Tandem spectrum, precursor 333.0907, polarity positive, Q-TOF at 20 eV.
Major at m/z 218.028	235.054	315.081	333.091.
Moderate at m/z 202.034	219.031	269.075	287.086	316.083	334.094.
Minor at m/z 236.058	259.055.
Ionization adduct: [M+H]+
Molecular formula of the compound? C16H16N2O4S
Assign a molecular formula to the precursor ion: C16H17N2O4S+
SMILES: O=C(O)c1csc(-c2cccc(CNC(=O)C3CCCO3)c2)n1
